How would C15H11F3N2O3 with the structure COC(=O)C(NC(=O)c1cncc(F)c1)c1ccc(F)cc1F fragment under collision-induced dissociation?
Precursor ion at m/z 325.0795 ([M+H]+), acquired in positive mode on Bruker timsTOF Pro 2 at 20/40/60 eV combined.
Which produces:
96.025 13
97.033 9
98.041 9
123.036 4
124.020 3
126.036 8
142.047 4
151.031 55
157.047 6
168.026 3 C8H4F2NO+
202.047 4
203.054 3
220.037 3
221.045 7
222.053 8
223.060 4
245.052 8 C13H7F2N2O+
247.049 3 C13H6F3N2+
265.059 72 C13H8F3N2O+
325.080 100 C15H12F3N2O3+
